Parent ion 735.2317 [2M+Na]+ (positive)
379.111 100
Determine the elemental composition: C16H21FN2O4S. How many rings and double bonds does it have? 7. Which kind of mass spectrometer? Bruker timsTOF Pro 2. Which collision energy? 60 eV. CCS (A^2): 255.2.
